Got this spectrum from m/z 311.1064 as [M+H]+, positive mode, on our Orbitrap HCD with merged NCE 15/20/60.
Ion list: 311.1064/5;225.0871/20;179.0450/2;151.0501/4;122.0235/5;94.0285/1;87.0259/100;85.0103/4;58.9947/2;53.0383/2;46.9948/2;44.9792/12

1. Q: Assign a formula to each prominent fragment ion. 225.0871 C10H13N2O4+, 87.0259 C4H7S+, 44.9792 CHS+
2. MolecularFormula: C14H18N2O4S
3. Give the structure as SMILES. C(C)OC(=O)CNC(=O)c1ccnc(OC2CCSC2)c1
